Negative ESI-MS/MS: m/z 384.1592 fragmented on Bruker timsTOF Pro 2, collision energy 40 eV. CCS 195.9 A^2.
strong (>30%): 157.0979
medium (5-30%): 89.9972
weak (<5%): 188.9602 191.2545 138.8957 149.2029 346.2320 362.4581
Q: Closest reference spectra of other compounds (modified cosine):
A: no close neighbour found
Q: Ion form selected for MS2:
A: [M+HCOO]-
Q: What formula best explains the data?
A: C16H25N3O3S
Q: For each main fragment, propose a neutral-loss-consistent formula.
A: 157.0979 C7H13N2O2-
Q: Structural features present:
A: amide; methoxy; urea; piperazine; thiophene
Q: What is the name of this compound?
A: N-[1-(2,5-dimethylthiophen-3-yl)ethyl]-4-(2-methoxyacetyl)piperazine-1-carboxamide
Q: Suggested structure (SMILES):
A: COCC(=O)N1CCN(C(=O)NC(C)c2cc(C)sc2C)CC1
